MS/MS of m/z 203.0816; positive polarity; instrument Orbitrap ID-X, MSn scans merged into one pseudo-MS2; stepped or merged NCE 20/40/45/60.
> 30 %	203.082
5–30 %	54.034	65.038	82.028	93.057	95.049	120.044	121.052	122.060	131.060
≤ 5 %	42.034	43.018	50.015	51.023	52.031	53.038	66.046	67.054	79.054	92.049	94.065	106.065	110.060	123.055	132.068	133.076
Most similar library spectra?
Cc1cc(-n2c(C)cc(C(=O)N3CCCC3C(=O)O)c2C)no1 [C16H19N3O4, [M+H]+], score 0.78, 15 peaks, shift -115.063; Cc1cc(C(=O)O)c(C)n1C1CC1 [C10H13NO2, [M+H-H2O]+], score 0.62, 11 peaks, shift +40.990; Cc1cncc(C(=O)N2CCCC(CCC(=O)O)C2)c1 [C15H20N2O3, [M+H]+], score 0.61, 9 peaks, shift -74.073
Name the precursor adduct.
[M+H-H2O]+
Molecule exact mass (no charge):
220.0848
Candidate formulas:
C11H12N2O3 (+0.4 ppm), C9H14F2N2S (+1.4 ppm), C6H13ClN6O (+4.3 ppm), C8H13FN2O4 (-4.8 ppm)
From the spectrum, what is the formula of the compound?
C11H12N2O3
Calculated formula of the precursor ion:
C11H11N2O2+
Determine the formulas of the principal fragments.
122.060 C7H8NO+; 93.057 C6H7N+; 54.034 C3H4N+
Identify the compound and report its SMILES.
Cc1cc(-n2c(C)cc(C(=O)O)c2C)no1
